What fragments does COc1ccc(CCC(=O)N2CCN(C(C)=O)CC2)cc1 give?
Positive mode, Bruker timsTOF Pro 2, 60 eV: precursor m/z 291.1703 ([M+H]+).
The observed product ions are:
77.039 23 C6H5+
78.047 21 C6H6+
86.061 3 C4H8NO+
87.092 39 C4H11N2+
91.055 20 C7H7+
106.042 5 C7H6O+
112.076 2 C6H10NO+
121.066 100 C8H9O+
CCS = 169.4
